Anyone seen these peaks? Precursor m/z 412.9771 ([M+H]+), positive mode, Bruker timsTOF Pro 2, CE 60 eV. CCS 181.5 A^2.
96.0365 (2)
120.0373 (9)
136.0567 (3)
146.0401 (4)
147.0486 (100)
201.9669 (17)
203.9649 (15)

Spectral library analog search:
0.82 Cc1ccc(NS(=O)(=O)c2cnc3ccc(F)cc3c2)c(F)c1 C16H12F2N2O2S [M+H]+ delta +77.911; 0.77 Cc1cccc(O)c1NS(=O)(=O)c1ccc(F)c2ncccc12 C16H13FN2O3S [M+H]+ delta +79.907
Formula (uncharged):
C16H11BrF2N2O2S
Report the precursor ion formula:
C16H12BrF2N2O2S+
What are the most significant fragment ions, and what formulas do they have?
146.0401 C9H5FN+
Connectivity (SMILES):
CN(c1ccc(Br)cc1F)S(=O)(=O)c1cnc2ccc(F)cc2c1
